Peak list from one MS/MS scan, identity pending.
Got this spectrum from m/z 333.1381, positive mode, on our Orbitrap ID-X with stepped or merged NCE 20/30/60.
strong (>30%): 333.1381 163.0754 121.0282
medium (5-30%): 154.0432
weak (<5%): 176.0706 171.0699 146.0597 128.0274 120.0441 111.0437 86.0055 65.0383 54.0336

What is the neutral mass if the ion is [M+H]+? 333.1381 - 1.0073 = 332.1308 Da.
Accurate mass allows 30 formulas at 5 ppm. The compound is C16H20N4O2S (+0.4 ppm, 9 rings plus double bonds).
Explaining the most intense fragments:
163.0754 C10H11O2+, loss of C6H10N4S
154.0432 C6H8N3S+, loss of C10H13NO2
121.0282 C7H5O2+, loss of C9H16N4S
Rough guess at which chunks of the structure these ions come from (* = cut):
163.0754 *C(=O)c1ccc(OC(C)C)cc1
154.0432 *C1CN(c2nnc(C)s2)C1
121.0282 *Oc1ccc(C(*)=O)cc1
Hence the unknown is CC(C)Oc1ccc(C(=O)NC2CN(c3nnc(C)s3)C2)cc1, corresponding to C16H20N4O2S.
